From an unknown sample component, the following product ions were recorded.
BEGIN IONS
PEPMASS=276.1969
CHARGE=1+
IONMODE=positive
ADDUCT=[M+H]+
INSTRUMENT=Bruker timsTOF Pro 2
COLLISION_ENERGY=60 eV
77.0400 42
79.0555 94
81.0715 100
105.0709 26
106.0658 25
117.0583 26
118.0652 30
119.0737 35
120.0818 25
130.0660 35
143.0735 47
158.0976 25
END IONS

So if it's [M+H]+, the molecule itself is 276.1969 - 1.0073 = 275.1896 Da.
The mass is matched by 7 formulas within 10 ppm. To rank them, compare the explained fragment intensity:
C17H25NO2 +4.0 ppm, 100%
C10H22FN7O +9.6 ppm, 72%
C12H23F2N5 -9.2 ppm, 59%
C14H26FNO3 -0.2 ppm, 46%
Result: C17H25NO2 explains the most MS/MS signal at +4.0 ppm, RDBE 6.
My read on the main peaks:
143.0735 C10H9N+, loss of C7H17O2
130.0660 C9H8N+, loss of C8H18O2
119.0737 C8H9N+, loss of C9H17O2
118.0652 C8H8N+, loss of C9H18O2
117.0583 C8H7N+, loss of C9H19O2
105.0709 C8H9+, loss of C9H17NO2
81.0715 C6H9+, loss of C11H17NO2
79.0555 C6H7+, loss of C11H19NO2
77.0400 C6H5+, loss of C11H21NO2; phenyl
Solution: (2S,4S)-N-(2,6-diethylphenyl)-4-methyloxane-2-carboxamide (C17H25NO2), SMILES CCc1cccc(CC)c1NC(=O)C1CC(C)CCO1.
Stereochemistry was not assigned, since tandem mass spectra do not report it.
